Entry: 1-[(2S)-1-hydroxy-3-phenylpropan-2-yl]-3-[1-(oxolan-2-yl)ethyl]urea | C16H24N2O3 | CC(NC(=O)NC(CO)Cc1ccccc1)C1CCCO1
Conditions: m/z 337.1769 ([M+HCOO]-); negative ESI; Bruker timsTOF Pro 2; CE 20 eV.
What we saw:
133.065(10) <C9H9O->,
157.099(100) <C7H13N2O2->,
291.170(75) <C16H23N2O3->
